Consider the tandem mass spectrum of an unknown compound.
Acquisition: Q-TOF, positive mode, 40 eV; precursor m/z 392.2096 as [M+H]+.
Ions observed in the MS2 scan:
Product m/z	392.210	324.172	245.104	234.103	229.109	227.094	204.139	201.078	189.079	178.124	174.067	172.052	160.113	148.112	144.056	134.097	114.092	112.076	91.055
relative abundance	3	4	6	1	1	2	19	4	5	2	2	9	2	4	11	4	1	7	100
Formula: C22H25N5O2
Groups: amide, tertiary amine, benzene ring, pyridine, pyrazole
Smiles: O=C(NCC1CN(Cc2ccccc2)CCCO1)c1cccc(-n2cccn2)n1
Name: N-[(4-benzyl-1,4-oxazepan-2-yl)methyl]-6-(1H-pyrazol-1-yl)pyridine-2-carboxamide
